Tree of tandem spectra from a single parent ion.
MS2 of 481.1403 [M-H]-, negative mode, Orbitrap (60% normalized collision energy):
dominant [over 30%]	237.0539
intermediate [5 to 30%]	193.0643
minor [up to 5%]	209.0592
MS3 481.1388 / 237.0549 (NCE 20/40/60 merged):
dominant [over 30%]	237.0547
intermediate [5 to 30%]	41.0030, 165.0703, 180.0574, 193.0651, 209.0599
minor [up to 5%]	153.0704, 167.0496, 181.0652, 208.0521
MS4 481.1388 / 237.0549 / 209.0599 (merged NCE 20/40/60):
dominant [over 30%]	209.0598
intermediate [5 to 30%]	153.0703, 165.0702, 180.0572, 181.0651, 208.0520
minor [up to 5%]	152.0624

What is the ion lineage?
C28H21N2O6-, minus C13H12N2O3 gives C15H9O3-, minus CO gives C14H9O2-
- What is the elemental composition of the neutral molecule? C28H22N2O6
- Class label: Neoflavonoids / Neoflavones
- Proposed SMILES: O=C(COc1ccc2c(-c3ccccc3)cc(=O)oc2c1)NC(Cc1c[nH]c2ccccc12)C(=O)O
